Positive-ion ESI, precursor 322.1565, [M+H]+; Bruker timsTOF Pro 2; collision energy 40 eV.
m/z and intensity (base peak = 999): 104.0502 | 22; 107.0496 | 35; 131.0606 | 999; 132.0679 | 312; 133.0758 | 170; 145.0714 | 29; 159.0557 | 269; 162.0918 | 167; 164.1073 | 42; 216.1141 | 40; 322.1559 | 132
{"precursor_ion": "C19H20N3O2+", "formula": "C19H19N3O2", "smiles": "c1ccc2c(c1)CN(C(=O)Cc1c[nH]c3ncccc13)C(C)CO2"}
